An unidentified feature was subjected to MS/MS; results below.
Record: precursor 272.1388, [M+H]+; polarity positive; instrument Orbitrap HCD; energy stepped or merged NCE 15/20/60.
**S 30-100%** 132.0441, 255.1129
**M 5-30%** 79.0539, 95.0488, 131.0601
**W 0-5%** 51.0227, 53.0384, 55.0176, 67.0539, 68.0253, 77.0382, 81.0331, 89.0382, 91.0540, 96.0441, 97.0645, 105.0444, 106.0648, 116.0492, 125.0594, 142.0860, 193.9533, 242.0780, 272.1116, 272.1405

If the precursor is [M+H]+, then M = 272.1388 - 1.0073 = 271.1315 Da.
Candidate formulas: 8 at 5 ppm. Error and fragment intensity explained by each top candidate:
C10H18ClN7 +1.1 ppm, 7%
C15H17N3O2 -2.0 ppm, 99%
C7H19ClFN7O -3.1 ppm, 44%
C8H14FN9O +3.6 ppm, 52%
C8H17N9S -4.6 ppm, 59%
Unlike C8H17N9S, C15H17N3O2 can explain m/z 132.0441, namely as C8H6NO+.
Of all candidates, C15H17N3O2 explains the product ions best (-2.0 ppm, RDBE 9).
Product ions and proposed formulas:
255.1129 C15H15N2O2+, loss of ammonia (H3N)
132.0441 C8H6NO+, loss of C7H12N2O
131.0601 C8H7N2+, loss of C7H11NO2
95.0488 C6H7O+, loss of C9H11N3O
81.0331 C5H5O+, loss of C10H13N3O
79.0539 C6H7+, loss of C9H11N3O2
Give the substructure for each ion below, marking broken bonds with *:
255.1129 *Cc1ccc(-c2noc(C3CC4CCC3O4)n2)cc1
95.0488 *C1CC2CCC1O2
81.0331 *CC1CCC(*)O1
79.0539 *c1ccc(*)cc1
ID: NCc1ccc(-c2noc(C3CC4CCC3O4)n2)cc1  FORMULA: C15H17N3O2
